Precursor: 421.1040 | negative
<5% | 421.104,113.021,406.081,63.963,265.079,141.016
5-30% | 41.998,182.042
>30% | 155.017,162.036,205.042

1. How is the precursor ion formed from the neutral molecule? [M-H]-
2. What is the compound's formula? C20H20F2N2O4S
3. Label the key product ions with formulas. 205.042 C10H6FN2O2-, 182.042 C9H6F2NO-, 162.036 C9H5FNO-, 155.017 C7H7O2S-, 41.998 CNO-
4. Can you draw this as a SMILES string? Cc1ccc(S(=O)(=O)CCCN2C(=O)NC(C)(c3ccc(F)cc3F)C2=O)cc1
5. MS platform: Orbitrap ID-X
6. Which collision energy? 30% (normalized)
